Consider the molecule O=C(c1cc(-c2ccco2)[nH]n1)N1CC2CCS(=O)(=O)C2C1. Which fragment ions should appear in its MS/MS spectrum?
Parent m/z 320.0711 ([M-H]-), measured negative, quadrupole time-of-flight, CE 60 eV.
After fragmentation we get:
INTENSE (over 30%)	63.9626 [O2S-]; 92.0145; 133.0404 [C7H5N2O-]; 105.0462 [C6H5N2-]
MODERATE (5 to 30%)	64.9707 [HO2S-]; 90.9858 [C2H3O2S-]; 226.0625 [C12H8N3O2-]; 65.0151 [C3HN2-]
FAINT (up to 5%)	132.0315; 160.0278 [C8H4N2O2-]; 103.0188; 79.0194 [C5H3O-]
